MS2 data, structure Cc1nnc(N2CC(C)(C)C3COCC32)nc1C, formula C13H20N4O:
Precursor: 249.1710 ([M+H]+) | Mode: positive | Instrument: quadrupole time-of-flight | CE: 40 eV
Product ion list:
> 30 %	249.1712 [C13H21N4O+]
5–30 %	108.0568 [C5H6N3+]; 110.0715 [C5H8N3+]; 121.0763; 125.0825 [C5H9N4+]; 137.0825 [C6H9N4+]; 149.0827 [C7H9N4+]; 163.0989 [C8H11N4+]; 167.0930 [C7H11N4O+]; 179.1293 [C9H15N4+]; 190.1332 [C11H16N3+]; 203.1296 [C11H15N4+]; 219.1607 [C12H19N4+]; 231.1606 [C13H19N4+]
≤ 5 %	95.0859 [C7H11+]; 151.0979 [C7H11N4+]; 176.1157
CCS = 158.2
